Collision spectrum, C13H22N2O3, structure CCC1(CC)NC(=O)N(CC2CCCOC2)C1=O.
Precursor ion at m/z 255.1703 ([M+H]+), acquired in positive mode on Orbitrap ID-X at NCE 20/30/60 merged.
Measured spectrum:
55.0540 (41, C4H7+), 57.0333 (105, C3H5O+), 69.0696 (73, C5H9+), 70.0649 (40, C4H8N+), 79.0539 (181, C6H7+), 81.0697 (334, C6H9+), 86.0962 (246, C5H12N+), 98.0962 (57, C6H12N+), 99.0804 (133, C6H11O+), 114.0911 (43, C6H12NO+), 124.0755 (44, C7H10NO+), 141.1022 (188, C7H13N2O+), 157.0971 (874, C7H13N2O2+), 237.1598 (72, C13H21N2O2+), 255.1703 (999, C13H23N2O3+)
